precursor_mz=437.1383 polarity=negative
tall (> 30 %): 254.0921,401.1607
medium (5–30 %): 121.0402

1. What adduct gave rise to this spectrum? [M+Cl]-
2. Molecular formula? C23H22N4O3
3. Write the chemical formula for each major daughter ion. 401.1607 C23H21N4O3-
4. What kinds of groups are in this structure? amide, benzene ring, pyrimidine
5. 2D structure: CC(NC(=O)c1cn(C)c2c(=O)n(Cc3ccccc3)c(=O)[nH]c12)c1ccccc1
6. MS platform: Orbitrap ID-X
7. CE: merged NCE 15/20/60
